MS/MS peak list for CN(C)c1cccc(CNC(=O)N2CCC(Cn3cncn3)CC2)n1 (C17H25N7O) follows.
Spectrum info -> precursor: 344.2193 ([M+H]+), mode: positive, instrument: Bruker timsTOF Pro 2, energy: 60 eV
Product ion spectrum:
peak|Peak m/z|RA
1|70.0411|3
2|77.0398|10
3|79.0552|15
4|80.0505|5
5|81.0710|8
6|82.0661|2
7|91.0422|2
8|92.0502|8
9|94.0658|99
10|98.0970|4
11|106.0658|96
12|108.0815|5
13|119.0614|4
14|120.0690|26
15|135.0924|100
16|178.0980|3
CCS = 174.0
